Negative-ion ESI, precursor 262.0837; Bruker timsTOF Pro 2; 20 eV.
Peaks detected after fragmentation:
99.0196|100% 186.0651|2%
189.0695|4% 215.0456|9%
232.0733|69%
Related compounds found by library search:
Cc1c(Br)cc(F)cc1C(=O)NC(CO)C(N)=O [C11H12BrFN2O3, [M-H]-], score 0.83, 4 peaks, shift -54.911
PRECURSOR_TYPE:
[M-H]-
Exact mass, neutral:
263.0906
Which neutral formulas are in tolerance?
C12H13N3O4 (+1.4 ppm), C9H14FN3O5 (-2.9 ppm), C10H18FN3S2 (-6.2 ppm), C10H10FN7O (-8.0 ppm); 20 CHNOPSFCl formulas within 10 ppm
Molecular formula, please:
C12H13N3O4
Which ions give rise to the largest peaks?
232.0733 C11H10N3O3-, 215.0456 C11H7N2O3-, 99.0196 C3H3N2O2-
So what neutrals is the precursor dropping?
CH2O (formaldehyde) to 232.0733
Give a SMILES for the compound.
Cc1ccc2oc(C(=O)NC(CO)C(N)=O)cc2n1
Molecule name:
(2S)-3-hydroxy-2-({5-methylfuro[3,2-b]pyridin-2-yl}formamido)propanamide
